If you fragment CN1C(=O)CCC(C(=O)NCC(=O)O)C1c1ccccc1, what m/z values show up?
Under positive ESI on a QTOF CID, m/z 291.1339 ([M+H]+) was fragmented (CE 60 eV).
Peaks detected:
143.050 28 C10H7O+
131.086 4 C10H11+
131.049 3 C9H7O+
129.070 21 C10H9+
128.063 35 C10H8+
127.055 13 C10H7+
120.082 13 C8H10N+
117.071 33 C9H9+
115.055 100 C9H7+
103.055 4 C8H7+
91.055 49 C7H7+
89.039 4 C7H5+
